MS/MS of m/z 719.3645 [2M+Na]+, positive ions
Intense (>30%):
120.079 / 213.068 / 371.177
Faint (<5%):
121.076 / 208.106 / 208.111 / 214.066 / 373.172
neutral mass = 348.1871
formula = C19H28N2O2S
precursor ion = C38H56N4NaO4S2+
smiles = CC1CCCN(S(=O)(=O)N2CC3CCCCC32c2ccccc2)C1
instrument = Bruker timsTOF Pro 2
collision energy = 60 eV
ccs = 243.5
